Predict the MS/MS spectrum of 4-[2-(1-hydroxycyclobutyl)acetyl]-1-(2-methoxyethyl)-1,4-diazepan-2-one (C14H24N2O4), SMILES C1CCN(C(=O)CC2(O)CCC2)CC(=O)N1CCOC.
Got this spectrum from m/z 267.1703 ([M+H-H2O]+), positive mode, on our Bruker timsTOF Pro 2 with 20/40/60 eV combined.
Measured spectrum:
m/z | intensity
65.0392 | 0.03
67.0182 | 0.15
67.0548 | 0.05
70.0652 | 0.06
88.0762 | 0.13
95.0499 | 1.00
102.0921 | 0.18
114.0922 | 0.03
140.0949 | 0.04
141.1034 | 0.14
145.1342 | 0.15
171.1131 | 0.08
173.1292 | 0.63
235.1440 | 0.11
267.1704 | 0.28
CCS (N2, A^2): 158.7
